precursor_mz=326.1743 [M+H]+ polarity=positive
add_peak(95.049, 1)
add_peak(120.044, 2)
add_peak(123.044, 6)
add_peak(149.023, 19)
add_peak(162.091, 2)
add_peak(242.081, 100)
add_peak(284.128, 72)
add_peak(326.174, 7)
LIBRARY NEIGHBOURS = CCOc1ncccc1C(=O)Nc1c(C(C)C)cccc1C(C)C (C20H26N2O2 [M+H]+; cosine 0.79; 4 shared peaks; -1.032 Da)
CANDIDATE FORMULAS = C20H23NO3 (-2.4 ppm), C13H20FN7O2 (+2.4 ppm), C14H28ClNO5 (+4.4 ppm), C13H29ClN3O2P (-4.8 ppm), C13H28NO6P (+4.9 ppm); 16 CHNOPSFCl formulas within 5 ppm
FORMULA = C20H23NO3
FRAGMENTS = 284.128 C17H18NO3+, 242.081 C14H12NO3+, 149.023 C8H5O3+, 123.044 C7H7O2+
SMILES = CC(C)c1cccc(C(C)C)c1NC(=O)c1ccc2c(c1)OCO2
INSTRUMENT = Orbitrap ID-X
COLLISION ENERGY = 30% (normalized)
